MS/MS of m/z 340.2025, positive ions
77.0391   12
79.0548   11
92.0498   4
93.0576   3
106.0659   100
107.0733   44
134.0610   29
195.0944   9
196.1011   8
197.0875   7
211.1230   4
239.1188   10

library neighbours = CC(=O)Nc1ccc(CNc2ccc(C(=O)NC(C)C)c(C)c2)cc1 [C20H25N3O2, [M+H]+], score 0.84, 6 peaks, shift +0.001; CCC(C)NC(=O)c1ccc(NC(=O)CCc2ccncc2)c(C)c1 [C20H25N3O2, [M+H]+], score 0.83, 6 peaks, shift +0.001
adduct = [M+H]+
neutral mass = 339.1947
candidate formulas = C15H28F3N3S (-1.1 ppm), C20H25N3O2 (+1.6 ppm), C10H23F2N9O2 (+2.8 ppm), C15H26ClN7 (+4.1 ppm); 29 CHNOPSFCl formulas within 10 ppm
formula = C20H25N3O2
fragments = 239.1188 C15H15N2O+; 211.1230 C14H15N2+; 196.1011 C13H12N2+; 195.0944 C13H11N2+; 134.0610 C8H8NO+; 107.0733 C7H9N+; 106.0659 C7H8N+; 77.0391 C6H5+
rdbe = 10
groups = amide; benzene ring; pyridine
smiles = Cc1ccc(CC(=O)Nc2ccc(C)c(C(=O)N(C)C(C)C)c2)cn1
instrument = Bruker timsTOF Pro 2
collision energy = 60 eV
ccs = 178.4
